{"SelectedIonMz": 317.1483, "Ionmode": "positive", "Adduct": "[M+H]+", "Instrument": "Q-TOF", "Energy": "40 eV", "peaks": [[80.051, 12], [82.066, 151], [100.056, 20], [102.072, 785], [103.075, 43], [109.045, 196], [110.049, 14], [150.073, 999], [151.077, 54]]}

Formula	C15H19F3N2O2
Groups	amide; tertiary amine; benzene ring; pyrrolidine; aryl fluoride
Smiles	C(F)(F)OC1CCN(CC(=O)N(C)Cc2ccc(F)cc2)C1
